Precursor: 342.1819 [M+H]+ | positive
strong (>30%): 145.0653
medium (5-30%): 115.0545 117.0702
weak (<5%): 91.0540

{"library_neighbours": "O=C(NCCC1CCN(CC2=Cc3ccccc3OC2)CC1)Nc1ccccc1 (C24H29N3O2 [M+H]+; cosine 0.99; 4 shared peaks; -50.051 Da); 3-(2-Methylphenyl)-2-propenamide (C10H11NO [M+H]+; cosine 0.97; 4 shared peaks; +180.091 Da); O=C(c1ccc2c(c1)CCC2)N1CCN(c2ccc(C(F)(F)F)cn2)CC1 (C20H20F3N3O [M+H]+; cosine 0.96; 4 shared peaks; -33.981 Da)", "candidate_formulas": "C12H29ClN5O2P (-0.3 ppm), C19H23N3O3 (+2.0 ppm), C9H21F2N9O3 (+3.2 ppm), C14H29F2N3S2 (-7.2 ppm), C16H24F5NO (-9.3 ppm); 42 CHNOPSFCl formulas within 10 ppm", "formula": "C19H23N3O3", "smiles": "C1CC(C(NC(=O)c2ccc3c(c2)CCC3)c2nc(C)no2)CCO1", "instrument": "Bruker timsTOF Pro 2", "collision_energy": "40 eV", "ccs": "185.1"}
